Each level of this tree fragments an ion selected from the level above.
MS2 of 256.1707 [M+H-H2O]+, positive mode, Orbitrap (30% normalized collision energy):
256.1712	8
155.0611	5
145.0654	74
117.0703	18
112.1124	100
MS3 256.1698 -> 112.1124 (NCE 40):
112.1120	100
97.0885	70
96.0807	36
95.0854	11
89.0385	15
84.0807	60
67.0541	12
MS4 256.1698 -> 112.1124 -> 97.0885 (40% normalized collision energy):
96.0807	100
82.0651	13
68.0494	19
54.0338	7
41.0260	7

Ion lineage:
C17H22NO+ -(C10H8O)-> C7H14N+ -(CH3)-> C6H11N+
Elemental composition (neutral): C17H23NO2. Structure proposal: CC(C)(O)C1CCCN1C(=O)C1CC1c1ccccc1.
